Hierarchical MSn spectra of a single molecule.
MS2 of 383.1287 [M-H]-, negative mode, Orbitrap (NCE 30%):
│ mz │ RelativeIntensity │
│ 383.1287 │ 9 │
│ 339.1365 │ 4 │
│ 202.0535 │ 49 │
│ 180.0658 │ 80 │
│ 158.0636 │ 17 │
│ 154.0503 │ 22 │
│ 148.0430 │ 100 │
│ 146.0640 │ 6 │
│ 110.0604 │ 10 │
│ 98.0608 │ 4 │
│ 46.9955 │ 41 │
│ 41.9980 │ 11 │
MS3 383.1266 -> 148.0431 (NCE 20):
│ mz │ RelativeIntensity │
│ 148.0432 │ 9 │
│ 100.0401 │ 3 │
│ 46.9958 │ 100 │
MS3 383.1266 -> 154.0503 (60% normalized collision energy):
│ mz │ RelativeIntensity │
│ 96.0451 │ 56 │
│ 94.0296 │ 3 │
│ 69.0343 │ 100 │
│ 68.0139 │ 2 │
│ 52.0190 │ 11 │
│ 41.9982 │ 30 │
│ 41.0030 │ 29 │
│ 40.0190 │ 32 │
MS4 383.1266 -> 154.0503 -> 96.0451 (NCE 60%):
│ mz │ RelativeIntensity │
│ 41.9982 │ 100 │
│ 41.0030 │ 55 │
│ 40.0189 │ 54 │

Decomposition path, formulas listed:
C17H23N2O6S- -(C12H13NO4)-> C5H10NO2S-
C17H23N2O6S- -(C10H15NO3S)-> C7H8NO3- -(C2H2O2)-> C5H6NO-
What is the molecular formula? C17H24N2O6S. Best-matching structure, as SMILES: COc1ccc(C(=O)NCCC(=O)NC(CCSC)C(=O)O)cc1OC.
